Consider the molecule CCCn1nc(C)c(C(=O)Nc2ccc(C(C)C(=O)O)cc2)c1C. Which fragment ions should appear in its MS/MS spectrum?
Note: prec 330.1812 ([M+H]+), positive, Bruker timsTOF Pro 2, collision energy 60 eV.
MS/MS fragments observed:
STRONG, >30%: [123.0558]
MEDIUM, 5-30%: [97.0764 / 103.0546 / 108.0447 / 120.0812]
WEAK, <5%: [77.0386 / 82.0288 / 91.0548 / 93.0706 / 95.0608 / 165.1024]
CCS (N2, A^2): 180.4
